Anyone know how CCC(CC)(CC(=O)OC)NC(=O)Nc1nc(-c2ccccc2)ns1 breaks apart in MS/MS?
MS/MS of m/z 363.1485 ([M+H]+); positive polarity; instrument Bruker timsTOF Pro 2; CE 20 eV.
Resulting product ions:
363.1491:0.158, 221.0495:0.021, 206.0201:0.020, 204.0232:0.338, 180.0404:0.045, 178.0443:1.000, 160.1342:0.396, 143.1077:0.166, 111.0812:0.021
CCS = 187.4
